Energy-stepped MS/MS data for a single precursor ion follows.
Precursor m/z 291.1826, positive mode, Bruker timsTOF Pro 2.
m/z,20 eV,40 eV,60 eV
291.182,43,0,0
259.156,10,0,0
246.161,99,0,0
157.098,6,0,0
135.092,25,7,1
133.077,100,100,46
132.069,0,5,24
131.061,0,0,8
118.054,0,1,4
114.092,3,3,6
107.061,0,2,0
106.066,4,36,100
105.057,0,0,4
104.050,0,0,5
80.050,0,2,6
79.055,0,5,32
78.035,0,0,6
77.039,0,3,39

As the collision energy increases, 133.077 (C8H9N2+) gives way to 106.066 (C7H8N+) as the dominant ion.
Q: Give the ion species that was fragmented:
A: [M+H]+
Q: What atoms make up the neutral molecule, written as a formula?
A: C15H22N4O2
Q: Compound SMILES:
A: COCC1(C(N)=O)CCCN1Cc1cnc(C2CC2)nc1
Q: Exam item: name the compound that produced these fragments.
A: 1-[(2-cyclopropylpyrimidin-5-yl)methyl]-2-(methoxymethyl)pyrrolidine-2-carboxamide
